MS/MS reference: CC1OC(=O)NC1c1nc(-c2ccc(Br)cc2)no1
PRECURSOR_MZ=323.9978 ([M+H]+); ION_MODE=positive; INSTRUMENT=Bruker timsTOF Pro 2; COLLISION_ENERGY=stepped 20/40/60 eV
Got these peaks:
196.971	100	C7H6BrN2+
154.950	71	C6H4Br+
222.951	69	C8H4BrN2O+
172.088	37	C10H10N3+
194.956	34	C7H4BrN2+
173.095	30	C10H11N3+
100.040	30	C4H6NO2+
252.014	27	C10H11BrN3+
118.053	22	C7H6N2+
201.053	20
169.960	18
CCS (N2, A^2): 173.5
